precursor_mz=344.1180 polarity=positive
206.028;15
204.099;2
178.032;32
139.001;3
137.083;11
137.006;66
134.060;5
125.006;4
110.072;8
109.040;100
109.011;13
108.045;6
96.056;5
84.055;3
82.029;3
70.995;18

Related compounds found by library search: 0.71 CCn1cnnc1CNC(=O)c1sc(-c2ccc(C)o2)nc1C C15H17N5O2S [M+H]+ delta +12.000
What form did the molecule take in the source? [M+H]+
Formula: C16H17N5O2S
Annotated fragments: 206.028 C10H8NO2S+, 178.032 C9H8NOS+, 137.083 C6H9N4+
Propose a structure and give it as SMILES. Cc1ccc(-c2nc(C)c(C(=O)N3CCn4c(C)nnc4C3)s2)o1
MS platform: Bruker timsTOF Pro 2
Energy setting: 60 eV
Collision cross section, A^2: 186.8
